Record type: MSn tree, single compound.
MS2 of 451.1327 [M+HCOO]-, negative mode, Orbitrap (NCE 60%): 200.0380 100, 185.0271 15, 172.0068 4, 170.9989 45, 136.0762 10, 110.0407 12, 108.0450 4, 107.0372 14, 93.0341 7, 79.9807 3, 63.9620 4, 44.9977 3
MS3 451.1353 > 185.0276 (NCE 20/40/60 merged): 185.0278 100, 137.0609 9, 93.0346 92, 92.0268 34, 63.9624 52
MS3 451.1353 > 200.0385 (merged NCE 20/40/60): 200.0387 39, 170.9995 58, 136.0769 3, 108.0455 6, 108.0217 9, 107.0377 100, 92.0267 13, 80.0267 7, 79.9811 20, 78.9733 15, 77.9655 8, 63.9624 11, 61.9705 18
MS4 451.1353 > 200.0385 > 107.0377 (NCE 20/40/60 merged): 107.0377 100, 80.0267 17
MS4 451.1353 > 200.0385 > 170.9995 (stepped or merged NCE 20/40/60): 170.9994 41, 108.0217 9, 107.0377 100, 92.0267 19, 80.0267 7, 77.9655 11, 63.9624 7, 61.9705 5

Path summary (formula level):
C21H24FN2O6S- -(C13H15FN2O3)-> C8H9O3S-
C21H24FN2O6S- -(C13H14FNO3)-> C8H10NO3S- -(C2H5O2S)-> C6H5NO-
C21H24FN2O6S- -(C13H14FNO3)-> C8H10NO3S- -(C2H5)-> C6H5NO3S-
formula: C20H23FN2O4S
smiles: CCOc1cccc(S(=O)(=O)N2CCC(C(=O)Nc3ccc(F)cc3)CC2)c1
